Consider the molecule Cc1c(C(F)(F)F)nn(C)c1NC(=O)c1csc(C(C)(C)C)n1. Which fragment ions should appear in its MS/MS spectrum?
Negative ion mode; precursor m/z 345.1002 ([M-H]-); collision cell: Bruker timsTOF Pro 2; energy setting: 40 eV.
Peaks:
mz 140.054 abund 1.00 "C7H10NS-"
mz 345.102 abund 0.65 "C14H16F3N4OS-"
mz 178.060 abund 0.48 "C6H7F3N3-"
mz 204.039 abund 0.13 "C7H5F3N3O-"
mz 202.060 abund 0.11
mz 330.078 abund 0.11 "C13H13F3N4OS-"
mz 317.107 abund 0.09 "C13H16F3N4S-"
mz 329.070 abund 0.09 "C13H12F3N4OS-"
